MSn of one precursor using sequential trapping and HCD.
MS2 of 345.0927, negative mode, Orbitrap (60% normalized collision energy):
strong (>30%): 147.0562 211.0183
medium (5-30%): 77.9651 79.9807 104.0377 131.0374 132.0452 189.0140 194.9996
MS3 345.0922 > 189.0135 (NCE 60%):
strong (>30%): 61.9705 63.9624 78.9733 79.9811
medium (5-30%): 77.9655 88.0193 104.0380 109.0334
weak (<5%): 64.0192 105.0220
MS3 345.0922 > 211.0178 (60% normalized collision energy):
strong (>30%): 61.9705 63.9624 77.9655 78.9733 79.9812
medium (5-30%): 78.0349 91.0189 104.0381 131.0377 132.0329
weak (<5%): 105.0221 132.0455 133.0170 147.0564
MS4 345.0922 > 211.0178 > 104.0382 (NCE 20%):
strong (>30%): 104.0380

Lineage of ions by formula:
C14H18FN2O5S- -(C8H12O3)-> C6H6FN2O2S-
C14H18FN2O5S- -(C6H11FO2)-> C8H7N2O3S-
ADDUCT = [M-H]-
FORMULA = C14H19FN2O5S
SMILES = CC(=O)Nc1cc(S(=O)(=O)NC(C)(C)CCC(=O)O)ccc1F
NAME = 4-(3-acetamido-4-fluorobenzenesulfonamido)-4-methylpentanoic acid
